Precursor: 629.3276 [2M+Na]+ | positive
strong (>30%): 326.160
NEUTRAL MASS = 303.1695
FORMULA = C15H21N5O2
INSTRUMENT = Bruker timsTOF Pro 2
COLLISION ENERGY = 40 eV
CCS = 243.4
